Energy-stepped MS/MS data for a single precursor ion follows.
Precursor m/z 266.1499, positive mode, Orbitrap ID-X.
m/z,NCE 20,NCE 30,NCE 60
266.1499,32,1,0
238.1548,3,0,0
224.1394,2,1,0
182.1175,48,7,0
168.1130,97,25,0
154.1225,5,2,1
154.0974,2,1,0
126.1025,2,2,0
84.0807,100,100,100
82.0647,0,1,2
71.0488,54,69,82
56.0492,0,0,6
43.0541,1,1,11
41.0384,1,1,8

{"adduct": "[M+H]+", "fragments": "182.1175 C10H16NO2+, 168.1130 C8H14N3O+, 84.0807 C5H10N+, 71.0488 C4H7O+, 43.0541 C3H7+", "formula": "C13H19N3O3", "smiles": "Cc1nc(C2CCCCN2C(=O)C2CCCO2)no1"}
